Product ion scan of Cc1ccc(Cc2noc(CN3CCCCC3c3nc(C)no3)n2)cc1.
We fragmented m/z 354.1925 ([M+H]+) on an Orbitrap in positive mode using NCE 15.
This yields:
- intense, over 30%: 180.1130, 270.1600
- moderate, 5 to 30%: 96.0807, 354.1918
- faint, up to 5%: 105.0699
